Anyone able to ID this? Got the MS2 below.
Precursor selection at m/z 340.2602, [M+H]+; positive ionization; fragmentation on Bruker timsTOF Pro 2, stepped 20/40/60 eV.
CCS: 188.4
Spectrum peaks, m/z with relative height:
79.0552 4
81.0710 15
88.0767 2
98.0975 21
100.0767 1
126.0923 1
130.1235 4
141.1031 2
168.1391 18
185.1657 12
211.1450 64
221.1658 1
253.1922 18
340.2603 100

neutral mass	339.2522
precursor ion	C18H34N3O3+
formula	C18H33N3O3
groups	methoxy, tertiary amine, urea, morpholine
name	3-(4-methoxycyclohexyl)-1-[2-(morpholin-4-yl)cyclohexyl]urea
smiles	COC1CCC(NC(=O)NC2CCCCC2N2CCOCC2)CC1
